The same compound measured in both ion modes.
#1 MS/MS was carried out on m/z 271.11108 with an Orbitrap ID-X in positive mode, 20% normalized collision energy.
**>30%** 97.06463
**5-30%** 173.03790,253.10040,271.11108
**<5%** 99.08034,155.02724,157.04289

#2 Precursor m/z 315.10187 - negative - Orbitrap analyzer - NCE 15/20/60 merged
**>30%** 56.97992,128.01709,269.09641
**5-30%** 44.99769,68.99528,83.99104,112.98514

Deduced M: 270.1038 from 271.11108 as [M+H]+; 270.1037 from 315.10187 as [M+HCOO]-.
Formula: C12H18N2O3S
Fragments: from the [M+HCOO]- precursor, 269.09641 C12H17N2O3S-, 128.01709 C5H6NOS-, 83.99104 C3H2NS-
Smiles: CC(O)c1ncc(C(=O)NC2(C)CCOCC2)s1
